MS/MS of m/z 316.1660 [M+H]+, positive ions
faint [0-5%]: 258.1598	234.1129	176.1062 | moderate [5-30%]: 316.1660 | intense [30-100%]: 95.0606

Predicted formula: C17H21N3O3
Formula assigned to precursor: C17H22N3O3+
Main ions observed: 95.0606 C5H7N2+
Tentative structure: Cn1nccc1COCC(=O)N1CC(C)(C)Oc2ccccc21
Q: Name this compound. 1-(2,2-dimethyl-3,4-dihydro-2H-1,4-benzoxazin-4-yl)-2-[(1-methyl-1H-pyrazol-5-yl)methoxy]ethan-1-one
Which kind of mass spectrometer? Bruker timsTOF Pro 2
Energy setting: 20 eV
Collision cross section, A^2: 178.0
